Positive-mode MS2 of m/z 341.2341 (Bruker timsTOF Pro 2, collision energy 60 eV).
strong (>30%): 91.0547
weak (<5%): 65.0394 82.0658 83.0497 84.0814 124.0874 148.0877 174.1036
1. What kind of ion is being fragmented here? [M+H]+
2. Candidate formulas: C20H28N4O (+1.5 ppm), C17H34F2O2S (+6.1 ppm), C17H32N4OS (-8.4 ppm), C20H33FOS (+9.4 ppm); 22 CHNOPSFCl formulas within 10 ppm
3. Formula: C20H28N4O
4. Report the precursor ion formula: C20H29N4O+
5. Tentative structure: CC(C)c1nn(C)cc1NC(=O)C1CN(Cc2ccccc2)CC1C
